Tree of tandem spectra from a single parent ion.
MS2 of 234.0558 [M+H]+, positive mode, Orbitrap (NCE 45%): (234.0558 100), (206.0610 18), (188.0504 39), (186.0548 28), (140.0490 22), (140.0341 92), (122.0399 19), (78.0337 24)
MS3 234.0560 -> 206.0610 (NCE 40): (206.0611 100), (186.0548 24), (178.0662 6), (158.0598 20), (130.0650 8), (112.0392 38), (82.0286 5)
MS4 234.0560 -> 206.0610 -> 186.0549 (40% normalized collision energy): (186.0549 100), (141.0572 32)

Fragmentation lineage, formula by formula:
C12H9FNO3+ -(CO)-> C11H9FNO2+ -(FH)-> C11H8NO2+
Q: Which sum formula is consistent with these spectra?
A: C12H8FNO3
Q: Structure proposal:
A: O=C(O)c1ccc(=O)n(-c2ccccc2F)c1
